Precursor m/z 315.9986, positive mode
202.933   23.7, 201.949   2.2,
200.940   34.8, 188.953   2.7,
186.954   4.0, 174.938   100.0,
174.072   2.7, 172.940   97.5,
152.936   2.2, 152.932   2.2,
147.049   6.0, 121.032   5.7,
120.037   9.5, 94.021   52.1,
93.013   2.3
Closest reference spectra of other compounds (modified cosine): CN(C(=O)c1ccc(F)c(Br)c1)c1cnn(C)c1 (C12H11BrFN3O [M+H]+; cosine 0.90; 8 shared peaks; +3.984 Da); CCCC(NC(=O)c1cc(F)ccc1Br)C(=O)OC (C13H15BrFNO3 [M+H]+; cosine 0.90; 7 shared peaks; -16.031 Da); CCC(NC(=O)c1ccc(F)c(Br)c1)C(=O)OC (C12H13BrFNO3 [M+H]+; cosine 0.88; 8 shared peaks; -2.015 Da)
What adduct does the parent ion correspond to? [M+H]+
Neutral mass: 314.9906
Elemental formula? C12H11BrFNO3
Ion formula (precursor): C12H12BrFNO3+
Top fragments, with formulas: 172.940 C6H3BrF+; 147.049 C9H6FN+; 121.032 C7H4FN+; 94.021 C6H3F+
What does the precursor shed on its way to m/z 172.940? C6H9NO3
Annotation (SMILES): O=C(NC1CC(C(=O)O)C1)c1cc(F)cc(Br)c1
Library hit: (1s,3s)-3-(3-bromo-5-fluorobenzamido)cyclobutane-1-carboxylic acid
MS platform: Bruker timsTOF Pro 2
CE: 60 eV
Collision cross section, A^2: 161.0
